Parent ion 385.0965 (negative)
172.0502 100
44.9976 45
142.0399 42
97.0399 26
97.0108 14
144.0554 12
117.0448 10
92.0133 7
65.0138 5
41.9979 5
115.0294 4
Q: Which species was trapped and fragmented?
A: [M+HCOO]-
Q: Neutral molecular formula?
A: C17H16N4O2S
Q: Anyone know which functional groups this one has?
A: amide; furan; thiophene; imidazole; pyrazole
Q: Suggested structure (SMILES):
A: Cc1csc(C(=O)NCCn2ccn3nc(-c4ccco4)cc23)c1
Q: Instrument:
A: Orbitrap ID-X
Q: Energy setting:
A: NCE 60%
